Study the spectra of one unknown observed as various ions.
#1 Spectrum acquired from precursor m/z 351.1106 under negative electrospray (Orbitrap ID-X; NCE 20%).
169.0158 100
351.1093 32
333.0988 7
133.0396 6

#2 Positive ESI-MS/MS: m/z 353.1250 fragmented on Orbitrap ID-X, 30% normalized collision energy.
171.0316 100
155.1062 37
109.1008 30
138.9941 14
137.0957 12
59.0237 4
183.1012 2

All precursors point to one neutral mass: 352.1179 from 351.1106 as [M-H]-; 352.1177 from 353.1250 as [M+H]+.
Formula	C17H21ClN2O4
Fragments	from the [M-H]- precursor, 333.0988 C17H18ClN2O3-; 169.0158 C7H6ClN2O-; 133.0396 C7H5N2O-
Smiles	CC1(C(=O)O)CCC(C(=O)NNC(=O)c2ccccc2Cl)C1(C)C
